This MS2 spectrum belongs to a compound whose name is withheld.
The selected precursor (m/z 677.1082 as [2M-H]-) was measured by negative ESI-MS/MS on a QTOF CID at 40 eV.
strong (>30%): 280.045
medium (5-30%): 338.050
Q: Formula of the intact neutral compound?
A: C15H14FNO5S
Q: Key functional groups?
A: carboxylic acid, aniline nitrogen, sulfonamide, benzene ring, aryl fluoride
Q: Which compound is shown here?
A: 2-{4-[(2-fluoro-5-methylphenyl)sulfamoyl]phenoxy}acetic acid
Q: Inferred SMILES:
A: Cc1ccc(F)c(NS(=O)(=O)c2ccc(OCC(=O)O)cc2)c1
